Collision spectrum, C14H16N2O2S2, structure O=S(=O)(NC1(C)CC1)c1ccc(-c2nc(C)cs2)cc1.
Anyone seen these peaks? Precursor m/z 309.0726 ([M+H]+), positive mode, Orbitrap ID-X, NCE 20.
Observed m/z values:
70.0649(4) C4H8N+,175.0449(21) C10H9NS+,207.0347(3),309.0723(100) C14H17N2O2S2+
